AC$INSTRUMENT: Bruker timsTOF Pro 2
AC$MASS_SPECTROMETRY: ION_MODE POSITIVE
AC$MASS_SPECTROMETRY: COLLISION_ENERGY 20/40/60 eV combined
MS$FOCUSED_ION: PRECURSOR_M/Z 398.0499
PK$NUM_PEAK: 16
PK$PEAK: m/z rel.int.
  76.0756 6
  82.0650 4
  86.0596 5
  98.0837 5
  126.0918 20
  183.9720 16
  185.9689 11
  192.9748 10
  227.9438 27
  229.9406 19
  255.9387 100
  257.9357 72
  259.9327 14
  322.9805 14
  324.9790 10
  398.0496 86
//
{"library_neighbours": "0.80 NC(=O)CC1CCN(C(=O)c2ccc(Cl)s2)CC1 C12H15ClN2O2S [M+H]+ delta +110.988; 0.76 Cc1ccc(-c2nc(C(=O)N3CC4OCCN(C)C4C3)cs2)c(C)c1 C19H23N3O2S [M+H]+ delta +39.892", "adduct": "[M+H]+", "candidate_formulas": "C14H11F4NO8 (+1.4 ppm), C17H17Cl2N3O2S (+1.9 ppm), C15H7F4N5O4 (-2.0 ppm), C17H16FNO5S2 (-7.0 ppm); 203 CHNOPSFCl formulas within 10 ppm", "formula": "C17H17Cl2N3O2S", "smiles": "CN1CCOC2CN(C(=O)c3csc(-c4ccc(Cl)c(Cl)c4)n3)CC21"}
